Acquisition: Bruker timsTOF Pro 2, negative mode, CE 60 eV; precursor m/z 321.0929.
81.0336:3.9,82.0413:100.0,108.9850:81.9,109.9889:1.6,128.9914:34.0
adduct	[M-H-H2O]-
candidate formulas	C15H18ClFN4O2 (+1.5 ppm), C10H18F2N6O3S (-6.4 ppm), C18H22F2S2 (-6.9 ppm); 82 CHNOPSFCl formulas within 10 ppm
formula	C15H18ClFN4O2
groups	alcohol; urea; benzene ring; pyrazole; aryl fluoride; aryl chloride
name	1-[1-(4-chloro-3-fluorophenyl)-2-hydroxyethyl]-3-(1-propyl-1H-pyrazol-5-yl)urea
smiles	CCCn1nccc1NC(=O)NC(CO)c1ccc(Cl)c(F)c1
